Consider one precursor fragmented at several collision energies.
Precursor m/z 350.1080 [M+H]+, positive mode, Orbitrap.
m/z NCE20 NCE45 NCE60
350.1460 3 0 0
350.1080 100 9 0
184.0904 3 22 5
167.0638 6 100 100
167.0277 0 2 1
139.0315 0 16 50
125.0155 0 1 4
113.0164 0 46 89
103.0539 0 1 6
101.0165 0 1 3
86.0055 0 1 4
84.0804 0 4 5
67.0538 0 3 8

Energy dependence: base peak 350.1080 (C17H21ClN3OS+) at low CE -> 167.0638 (C8H11N2S+) at high CE.
Fragments: 184.0904 C8H14N3S+, 167.0638 C8H11N2S+, 139.0315 C8H8Cl+, 113.0164 C4H5N2S+
Formula: C17H20ClN3OS
Smiles: s1ccnc1N1CCCC1CNC(=O)CCc1cccc(Cl)c1
